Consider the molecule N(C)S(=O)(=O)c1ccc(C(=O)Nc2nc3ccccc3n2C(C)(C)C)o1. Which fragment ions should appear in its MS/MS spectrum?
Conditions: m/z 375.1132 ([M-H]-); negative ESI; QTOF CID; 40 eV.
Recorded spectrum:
| mass/charge | norm. int. | annotation |
| --- | --- | --- |
| 63.963 | 6 | O2S- |
| 81.022 | 42 |  |
| 93.996 | 13 | CH4NO2S- |
| 96.045 | 18 |  |
| 112.040 | 5 | C5H6NO2- |
| 132.055 | 7 | C7H6N3- |
| 144.984 | 12 |  |
| 158.036 | 100 | C8H4N3O- |
| 184.053 | 3 |  |
| 196.052 | 4 | C11H6N3O- |
| 224.045 | 10 | C12H6N3O2- |
| 240.064 | 5 |  |
